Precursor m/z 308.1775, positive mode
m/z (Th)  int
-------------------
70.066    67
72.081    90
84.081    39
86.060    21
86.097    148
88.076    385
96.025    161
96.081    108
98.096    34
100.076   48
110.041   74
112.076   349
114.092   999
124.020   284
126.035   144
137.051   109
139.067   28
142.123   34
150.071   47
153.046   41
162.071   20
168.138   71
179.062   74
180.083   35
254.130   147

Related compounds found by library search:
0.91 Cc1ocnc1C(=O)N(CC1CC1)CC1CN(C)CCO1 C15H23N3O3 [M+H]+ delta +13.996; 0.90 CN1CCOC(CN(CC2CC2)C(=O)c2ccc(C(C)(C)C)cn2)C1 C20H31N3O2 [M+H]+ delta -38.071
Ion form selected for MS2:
[M+H]+
Formula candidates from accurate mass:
C16H22FN3O2 (+2.0 ppm), C15H27ClFNO2 (-3.9 ppm), C11H22F5N3O (+6.3 ppm), C14H21F4N3 (+10.0 ppm); 16 CHNOPSFCl formulas within 10 ppm
Write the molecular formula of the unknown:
C16H22FN3O2
Structure, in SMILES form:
CN1CCOC(CN(CC2CC2)C(=O)c2ccc(F)cn2)C1
Instrument:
Bruker timsTOF Pro 2
Energy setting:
40 eV
Collision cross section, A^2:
168.6
